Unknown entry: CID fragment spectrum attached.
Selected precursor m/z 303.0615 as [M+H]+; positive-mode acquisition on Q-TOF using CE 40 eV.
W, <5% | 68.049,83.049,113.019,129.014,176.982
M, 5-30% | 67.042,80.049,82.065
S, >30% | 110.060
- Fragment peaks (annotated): 176.982 C6H3F2O2S+; 110.060 C6H8NO+; 82.065 C5H8N+; 80.049 C5H6N+; 68.049 C4H6N+; 67.042 C4H5N+
- Identify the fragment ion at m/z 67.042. C4H5N+
- Which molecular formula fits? C12H12F2N2O3S
- Please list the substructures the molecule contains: sulfonamide, benzene ring, aryl fluoride
- Deduced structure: Fc1cc(F)ccc1S(=O)(=O)NCc1ncc(CC)o1
